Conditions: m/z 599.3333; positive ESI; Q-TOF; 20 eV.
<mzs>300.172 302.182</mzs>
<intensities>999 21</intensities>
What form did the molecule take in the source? [2M+H]+
Theoretical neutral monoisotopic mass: 299.1634
Molecular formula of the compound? C17H21N3O2
Molecular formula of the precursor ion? C34H43N6O4+
